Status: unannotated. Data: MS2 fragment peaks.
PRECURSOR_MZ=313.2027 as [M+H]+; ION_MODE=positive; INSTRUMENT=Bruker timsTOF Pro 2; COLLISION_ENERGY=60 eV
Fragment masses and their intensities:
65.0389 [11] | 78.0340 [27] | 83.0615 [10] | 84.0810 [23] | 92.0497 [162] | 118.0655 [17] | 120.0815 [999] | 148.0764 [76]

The [M+H]+ assignment implies a neutral mass of 313.2027 - 1.0073 = 312.1954 Da.
Within 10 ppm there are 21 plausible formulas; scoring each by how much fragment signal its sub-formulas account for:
C18H24N4O +1.3 ppm, 100%
C15H25FN4O2 -2.3 ppm, 100%
C16H29N2O2P -4.0 ppm, 100%
C11H21FN10 +6.3 ppm, 94%
C15H28N4OS -9.5 ppm, 100%
Result: C18H24N4O (+1.3 ppm, RDBE 9). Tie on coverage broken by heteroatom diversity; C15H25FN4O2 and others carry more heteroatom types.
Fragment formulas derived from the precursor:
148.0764 C9H10NO+, loss of C9H15N3
120.0815 C8H10N+, loss of C10H15N3O
92.0497 C6H6N+, loss of C12H19N3O
Parts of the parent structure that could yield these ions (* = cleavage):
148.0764 *C(=O)CCCc1ccccn1
120.0815 *CCCc1ccccn1
92.0497 *Cc1ccccn1
Pretty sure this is Cc1nccn1C1CCCN(C(=O)CCCc2ccccn2)C1 - formula checks out as C18H24N4O.
Stereochemistry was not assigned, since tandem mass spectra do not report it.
